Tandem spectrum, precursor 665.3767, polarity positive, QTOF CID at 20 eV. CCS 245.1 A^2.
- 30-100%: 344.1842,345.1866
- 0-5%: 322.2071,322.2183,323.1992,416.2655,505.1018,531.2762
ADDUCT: [2M+Na]+
NEUTRAL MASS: 321.1940
FORMULA: C18H27NO4
PRECURSOR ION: C36H54N2NaO8+
FRAGMENTS: 344.1842 C18H27NNaO4+
